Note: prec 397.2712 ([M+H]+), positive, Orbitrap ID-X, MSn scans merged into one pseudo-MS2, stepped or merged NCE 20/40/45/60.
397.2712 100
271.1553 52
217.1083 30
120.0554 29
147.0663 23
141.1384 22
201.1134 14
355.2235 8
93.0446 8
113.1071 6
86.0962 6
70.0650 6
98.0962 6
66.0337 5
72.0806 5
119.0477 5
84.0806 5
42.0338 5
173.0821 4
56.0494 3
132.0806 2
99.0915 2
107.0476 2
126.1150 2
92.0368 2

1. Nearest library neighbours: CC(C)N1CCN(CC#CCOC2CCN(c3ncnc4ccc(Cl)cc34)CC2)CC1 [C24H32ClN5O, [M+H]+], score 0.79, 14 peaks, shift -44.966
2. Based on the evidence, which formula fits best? C22H32N6O
3. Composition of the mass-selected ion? C22H33N6O+
4. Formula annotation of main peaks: 271.1553 C15H19N4O+; 217.1083 C11H13N4O+; 120.0554 C6H6N3+
5. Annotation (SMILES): CC(C)N1CCN(CC#CCOC2CCN(c3ccc4nccn4n3)CC2)CC1
